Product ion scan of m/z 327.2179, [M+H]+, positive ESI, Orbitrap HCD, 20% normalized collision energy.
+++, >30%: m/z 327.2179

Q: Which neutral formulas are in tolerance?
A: C19H26N4O (-0.1 ppm), C9H24F2N10O (+1.1 ppm), C19H34S2 (+1.3 ppm), C14H26F4N4 (+3.9 ppm), C16H32F2O2S (+4.6 ppm); 11 CHNOPSFCl formulas within 5 ppm
Q: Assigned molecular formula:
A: C19H26N4O
